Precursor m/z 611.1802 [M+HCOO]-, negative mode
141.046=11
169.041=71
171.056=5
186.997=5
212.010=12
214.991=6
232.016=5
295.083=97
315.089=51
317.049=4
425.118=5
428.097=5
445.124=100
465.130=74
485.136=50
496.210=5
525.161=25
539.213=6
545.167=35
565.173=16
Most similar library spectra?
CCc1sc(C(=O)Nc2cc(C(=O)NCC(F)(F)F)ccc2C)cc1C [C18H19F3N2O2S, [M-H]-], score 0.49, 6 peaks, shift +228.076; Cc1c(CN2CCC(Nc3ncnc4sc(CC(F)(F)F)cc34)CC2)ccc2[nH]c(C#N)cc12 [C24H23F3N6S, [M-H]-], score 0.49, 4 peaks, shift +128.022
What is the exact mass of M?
566.1824
Candidate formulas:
C27H25F3N8OS (-0.7 ppm), C24H35FO12S (-2.3 ppm), C24H33Cl2N8O2P (-3.7 ppm); 339 CHNOPSFCl formulas within 5 ppm
Neutral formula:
C27H25F3N8OS
What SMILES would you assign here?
N#Cc1cc2cc(CN3CCC(Nc4ncnc5sc(CC(F)(F)F)cc45)CC3)c(O)cc2n1Cc1cn[nH]c1
MS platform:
Orbitrap ID-X, MSn scans merged into one pseudo-MS2
Energy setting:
NCE 20/30/40/60 merged
